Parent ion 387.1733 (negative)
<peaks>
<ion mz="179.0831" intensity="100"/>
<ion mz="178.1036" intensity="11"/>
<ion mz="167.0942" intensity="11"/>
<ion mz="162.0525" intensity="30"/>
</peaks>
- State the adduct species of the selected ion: [M+HCOO]-
- Molecular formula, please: C20H23FN2O2
- SMILES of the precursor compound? O=C(NCc1cccc(CO)c1)N1CCCC1Cc1ccc(F)cc1
- Instrument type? Bruker timsTOF Pro 2
- Collision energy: 40 eV
- Collision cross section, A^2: 201.4
